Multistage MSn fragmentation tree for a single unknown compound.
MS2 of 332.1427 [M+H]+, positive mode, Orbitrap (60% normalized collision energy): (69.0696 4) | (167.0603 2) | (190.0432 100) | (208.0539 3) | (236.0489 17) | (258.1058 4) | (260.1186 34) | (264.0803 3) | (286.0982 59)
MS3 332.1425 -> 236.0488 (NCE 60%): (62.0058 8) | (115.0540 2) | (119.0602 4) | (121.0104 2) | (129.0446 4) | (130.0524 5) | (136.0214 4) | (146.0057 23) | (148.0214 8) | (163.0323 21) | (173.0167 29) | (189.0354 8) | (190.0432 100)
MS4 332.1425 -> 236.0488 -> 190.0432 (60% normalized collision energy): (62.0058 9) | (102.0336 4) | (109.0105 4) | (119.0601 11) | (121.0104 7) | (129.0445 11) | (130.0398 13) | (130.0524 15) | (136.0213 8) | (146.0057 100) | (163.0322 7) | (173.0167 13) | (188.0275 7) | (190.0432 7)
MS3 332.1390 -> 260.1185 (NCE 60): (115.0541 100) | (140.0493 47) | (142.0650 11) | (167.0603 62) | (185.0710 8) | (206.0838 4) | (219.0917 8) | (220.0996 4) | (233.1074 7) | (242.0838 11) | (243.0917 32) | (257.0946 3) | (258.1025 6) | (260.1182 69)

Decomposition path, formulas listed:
C17H22N3O2S+ -(C7H12)-> C10H10N3O2S+ -(CH2O2)-> C9H8N3S+
Formula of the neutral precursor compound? C17H21N3O2S. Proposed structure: CCOC(=O)C1CCc2sc3ncnc(NC4CCCC4)c3c21. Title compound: ethyl 4-(cyclopentylamino)-6,7-dihydro-5H-cyclopenta[4,5]thieno[2,3-d]pyrimidine-5-carboxylate.
